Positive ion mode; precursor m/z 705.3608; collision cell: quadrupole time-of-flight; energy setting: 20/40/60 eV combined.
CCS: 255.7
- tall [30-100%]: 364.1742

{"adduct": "[2M+Na]+", "formula": "C18H23N5O2", "fragments": "364.1742 C18H23N5NaO2+"}
